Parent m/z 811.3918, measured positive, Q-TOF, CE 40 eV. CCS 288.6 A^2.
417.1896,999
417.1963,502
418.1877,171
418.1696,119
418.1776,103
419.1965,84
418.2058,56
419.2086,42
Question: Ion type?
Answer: [2M+Na]+
Question: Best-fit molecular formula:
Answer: C22H26N4O3
